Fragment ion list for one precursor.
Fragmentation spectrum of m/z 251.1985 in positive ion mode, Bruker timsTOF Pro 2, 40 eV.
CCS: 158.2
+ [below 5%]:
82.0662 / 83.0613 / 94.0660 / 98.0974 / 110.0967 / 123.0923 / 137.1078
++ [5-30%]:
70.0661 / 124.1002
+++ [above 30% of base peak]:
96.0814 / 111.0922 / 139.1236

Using [M+H]+, the arithmetic 251.1985 - 1.0073 gives 250.1912 Da for M.
Exam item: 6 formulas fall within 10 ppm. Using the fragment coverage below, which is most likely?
C14H25F3 +1.6 ppm, 0%
C9H23FN6O -2.1 ppm, 8%
C12H22N6 +2.5 ppm, 100%
C16H26O2 -8.2 ppm, 0%
Formula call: C12H22N6 | +2.5 ppm | RDBE 5
Assigned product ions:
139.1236 C8H15N2+, loss of C4H8N4
124.1002 C7H12N2+, loss of C5H11N4
111.0922 C6H11N2+, loss of C6H12N4
96.0814 C6H10N+, loss of C6H13N5
82.0662 C5H8N+, loss of C7H15N5
70.0661 C4H8N+, loss of C8H15N5; pyrrolinium (proline/pyrrolidine immonium)
Putative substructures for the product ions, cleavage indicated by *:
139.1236 *CN1CCN2CCCC2C1
124.1002 *N1CCN2CCCC2C1
70.0661 *C1CCCN1*
Hence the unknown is CCCn1nnnc1CN1CCN2CCCC2C1, corresponding to C12H22N6.
